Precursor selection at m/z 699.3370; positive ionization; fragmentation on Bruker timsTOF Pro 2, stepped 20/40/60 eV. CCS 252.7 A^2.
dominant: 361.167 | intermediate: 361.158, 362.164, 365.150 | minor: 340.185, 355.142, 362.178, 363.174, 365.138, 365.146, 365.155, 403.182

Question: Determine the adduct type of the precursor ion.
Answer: [2M+Na]+
Question: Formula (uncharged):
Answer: C19H22N4O2
